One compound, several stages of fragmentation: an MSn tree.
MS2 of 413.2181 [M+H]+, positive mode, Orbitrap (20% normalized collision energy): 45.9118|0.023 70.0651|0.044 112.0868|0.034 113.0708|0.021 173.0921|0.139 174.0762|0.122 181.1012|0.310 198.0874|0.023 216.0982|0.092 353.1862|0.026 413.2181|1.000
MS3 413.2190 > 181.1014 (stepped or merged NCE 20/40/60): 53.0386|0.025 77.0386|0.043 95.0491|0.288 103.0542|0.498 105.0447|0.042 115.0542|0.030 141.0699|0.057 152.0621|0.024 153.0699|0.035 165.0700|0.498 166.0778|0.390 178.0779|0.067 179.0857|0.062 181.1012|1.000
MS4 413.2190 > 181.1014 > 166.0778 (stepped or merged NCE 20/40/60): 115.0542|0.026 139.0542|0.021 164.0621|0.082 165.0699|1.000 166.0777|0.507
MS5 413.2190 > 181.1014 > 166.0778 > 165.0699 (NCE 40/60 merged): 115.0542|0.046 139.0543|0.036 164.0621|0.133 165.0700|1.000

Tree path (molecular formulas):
C22H29N4O4+ -(C8H16N4O4)-> C14H13+ -(CH3)-> C13H10+ -(H)-> C13H9+
{"formula": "C22H28N4O4", "smiles": "NC(N)=NCCCC(NC(=O)COCC(c1ccccc1)c1ccccc1)C(=O)O"}
